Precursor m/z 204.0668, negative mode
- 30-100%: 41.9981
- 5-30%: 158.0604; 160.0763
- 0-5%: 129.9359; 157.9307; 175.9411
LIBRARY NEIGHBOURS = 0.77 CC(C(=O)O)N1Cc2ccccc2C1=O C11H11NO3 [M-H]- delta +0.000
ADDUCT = [M-H]-
CANDIDATE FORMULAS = C11H11NO3 (+0.9 ppm), C9H13F2NS (+1.9 ppm), C8H12FNO4 (-4.7 ppm)
FORMULA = C11H11NO3
DIAGNOSTIC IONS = 41.9981 = cyanate
SMILES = O=C1CC(C(=O)O)(c2ccccc2)CN1
INSTRUMENT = Orbitrap ID-X
COLLISION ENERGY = NCE 15
